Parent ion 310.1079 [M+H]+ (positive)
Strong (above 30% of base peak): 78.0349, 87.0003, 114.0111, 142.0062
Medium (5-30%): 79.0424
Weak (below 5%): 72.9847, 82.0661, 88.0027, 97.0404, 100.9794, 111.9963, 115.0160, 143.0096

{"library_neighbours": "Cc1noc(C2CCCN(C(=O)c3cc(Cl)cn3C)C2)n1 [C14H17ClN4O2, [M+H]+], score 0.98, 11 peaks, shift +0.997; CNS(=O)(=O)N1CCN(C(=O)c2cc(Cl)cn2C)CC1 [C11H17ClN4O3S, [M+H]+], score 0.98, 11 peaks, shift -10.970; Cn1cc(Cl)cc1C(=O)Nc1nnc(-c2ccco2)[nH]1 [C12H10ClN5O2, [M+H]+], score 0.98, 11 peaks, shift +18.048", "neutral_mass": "309.0993", "candidate_formulas": "C10H16F5NO4 (+2.2 ppm), C13H16ClN5O2 (+4.4 ppm), C16H20FNS2 (-4.8 ppm), C13H24ClNOS2 (+6.0 ppm); 48 CHNOPSFCl formulas within 10 ppm", "formula": "C13H16ClN5O2", "precursor_ion": "C13H17ClN5O2+", "fragments": "142.0062 C6H5ClNO+, 114.0111 C5H5ClN+, 111.9963 C5H3ClN+, 79.0424 C5H5N+, 78.0349 C5H4N+", "groups": "amide, alcohol, pyrrolidine, aryl chloride", "smiles": "Cn1cc(Cl)cc1C(=O)N1CCC(O)(Cn2ccnn2)C1", "instrument": "Bruker timsTOF Pro 2", "collision_energy": "60 eV", "ccs": "166.8"}
